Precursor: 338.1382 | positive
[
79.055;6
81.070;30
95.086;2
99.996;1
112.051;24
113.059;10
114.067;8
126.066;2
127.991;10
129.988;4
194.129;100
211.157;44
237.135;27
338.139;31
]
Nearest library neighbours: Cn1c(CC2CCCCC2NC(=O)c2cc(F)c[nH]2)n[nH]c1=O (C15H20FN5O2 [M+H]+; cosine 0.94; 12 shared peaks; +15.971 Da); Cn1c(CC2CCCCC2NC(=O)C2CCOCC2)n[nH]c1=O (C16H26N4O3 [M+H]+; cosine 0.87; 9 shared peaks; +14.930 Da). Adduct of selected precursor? [M+H]+. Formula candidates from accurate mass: C15H20ClN5O2 (+1.1 ppm), C13H19ClF3N5 (+8.4 ppm), C12H24ClN5O2S (-8.9 ppm); 56 CHNOPSFCl formulas within 10 ppm. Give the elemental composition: C15H20ClN5O2. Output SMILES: C1CCC(NC(=O)c2cc(Cl)c[nH]2)C(Cc2n[nH]c(=O)n2C)C1. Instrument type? Bruker timsTOF Pro 2. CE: stepped 20/40/60 eV. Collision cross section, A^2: 184.6.
